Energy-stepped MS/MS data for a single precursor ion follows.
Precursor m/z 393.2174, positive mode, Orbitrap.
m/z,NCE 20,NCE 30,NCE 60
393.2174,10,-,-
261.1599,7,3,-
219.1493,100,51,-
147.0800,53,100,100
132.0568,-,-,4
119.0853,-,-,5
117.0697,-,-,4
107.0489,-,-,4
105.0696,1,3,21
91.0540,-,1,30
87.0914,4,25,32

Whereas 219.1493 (C13H19N2O+) is the most intense fragment under gentle conditions, 147.0800 (C10H11O+) prevails under harsh ones.
ADDUCT	[M+H]+
FRAGMENTS	219.1493 C13H19N2O+; 147.0800 C10H11O+; 105.0696 C8H9+; 91.0540 C7H7+; 87.0914 C4H11N2+
FORMULA	C24H28N2O3
SMILES	COc1cccc2c1C(C(=O)N1CCN(C(=O)Cc3ccccc3C)CC1)CC2
